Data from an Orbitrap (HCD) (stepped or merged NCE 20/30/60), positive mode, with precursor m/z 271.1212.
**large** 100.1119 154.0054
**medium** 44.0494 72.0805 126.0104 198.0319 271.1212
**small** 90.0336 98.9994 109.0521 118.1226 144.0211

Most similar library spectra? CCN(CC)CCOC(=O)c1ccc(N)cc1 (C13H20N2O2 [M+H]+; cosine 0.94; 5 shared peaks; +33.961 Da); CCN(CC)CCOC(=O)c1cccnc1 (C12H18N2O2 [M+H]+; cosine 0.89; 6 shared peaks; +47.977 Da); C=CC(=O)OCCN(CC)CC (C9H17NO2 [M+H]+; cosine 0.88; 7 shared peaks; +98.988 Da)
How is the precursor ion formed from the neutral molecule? [M+H]+
What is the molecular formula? C13H19ClN2O2
Can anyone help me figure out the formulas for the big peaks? 198.0319 C9H9ClNO2+, 154.0054 C7H5ClNO+, 100.1119 C6H14N+
Degree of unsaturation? 5
Predicted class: Benzoic acids and derivatives
Detected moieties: ester; tertiary amine; aniline nitrogen; benzene ring; aryl chloride
What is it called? Chloroprocaine
Structure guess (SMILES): CCN(CC)CCOC(=O)c1ccc(N)cc1Cl
